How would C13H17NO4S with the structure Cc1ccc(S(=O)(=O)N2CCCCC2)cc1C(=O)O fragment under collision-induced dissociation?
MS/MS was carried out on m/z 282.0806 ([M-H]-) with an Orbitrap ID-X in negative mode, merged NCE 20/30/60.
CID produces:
63.9620,47
64.9698,29
148.0432,100
238.0900,67
282.0797,27
